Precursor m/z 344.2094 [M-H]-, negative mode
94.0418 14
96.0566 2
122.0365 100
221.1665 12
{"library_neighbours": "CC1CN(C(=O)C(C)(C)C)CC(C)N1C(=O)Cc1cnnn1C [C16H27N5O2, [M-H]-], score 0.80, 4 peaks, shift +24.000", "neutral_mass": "345.2165", "formula": "C18H27N5O2", "smiles": "Cc1n[nH]c(CC(=O)N2CC3CCC(NC(=O)C4CCCC4)C3C2)n1", "instrument": "Bruker timsTOF Pro 2", "collision_energy": "40 eV", "ccs": "182.6"}
